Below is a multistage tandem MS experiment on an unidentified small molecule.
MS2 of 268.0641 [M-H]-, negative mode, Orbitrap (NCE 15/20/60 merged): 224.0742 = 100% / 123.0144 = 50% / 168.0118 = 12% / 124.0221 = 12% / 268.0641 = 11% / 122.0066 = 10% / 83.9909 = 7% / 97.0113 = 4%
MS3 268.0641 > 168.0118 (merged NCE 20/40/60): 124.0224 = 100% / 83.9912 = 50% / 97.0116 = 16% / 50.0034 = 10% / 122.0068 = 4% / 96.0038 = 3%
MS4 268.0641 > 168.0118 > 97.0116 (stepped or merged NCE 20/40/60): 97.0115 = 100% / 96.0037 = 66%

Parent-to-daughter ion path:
C12H14NO4S- -(C5H8O2)-> C7H6NO2S- -(C2HNO2)-> C5H5S-
formula	C12H15NO4S
smiles	C1CN(C(=O)OC(C)(C)C)c2cc(C(=O)O)sc21
